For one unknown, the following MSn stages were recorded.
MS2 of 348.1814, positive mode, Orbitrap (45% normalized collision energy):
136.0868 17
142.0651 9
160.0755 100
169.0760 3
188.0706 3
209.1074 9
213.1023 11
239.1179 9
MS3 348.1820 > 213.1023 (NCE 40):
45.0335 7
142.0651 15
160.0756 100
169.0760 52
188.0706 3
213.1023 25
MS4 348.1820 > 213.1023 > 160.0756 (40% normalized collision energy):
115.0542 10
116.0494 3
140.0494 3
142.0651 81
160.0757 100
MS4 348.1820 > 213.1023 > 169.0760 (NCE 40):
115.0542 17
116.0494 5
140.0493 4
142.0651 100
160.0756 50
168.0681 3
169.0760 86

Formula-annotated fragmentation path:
C20H22N5O+ -(C7H9N3)-> C13H13N2O+ -(C3H3N)-> C10H10NO+
C20H22N5O+ -(C7H9N3)-> C13H13N2O+ -(C2H4O)-> C11H9N2+
- What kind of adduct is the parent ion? [M+H]+
- Composition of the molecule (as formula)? C20H21N5O
- Structure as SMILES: Cc1ccc2nc(C(=O)N3CCN(c4ccnc(C)n4)CC3)ccc2c1
